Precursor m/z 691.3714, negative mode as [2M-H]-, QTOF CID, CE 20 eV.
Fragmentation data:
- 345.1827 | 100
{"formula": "C19H26N2O4", "fragments": "345.1827 C19H25N2O4-"}
